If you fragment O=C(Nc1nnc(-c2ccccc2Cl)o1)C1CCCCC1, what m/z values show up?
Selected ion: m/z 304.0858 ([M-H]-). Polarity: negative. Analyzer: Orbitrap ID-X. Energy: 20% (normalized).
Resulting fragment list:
picco 304.085 int. 100, picco 179.001 int. 6, picco 151.087 int. 40, picco 151.006 int. 11
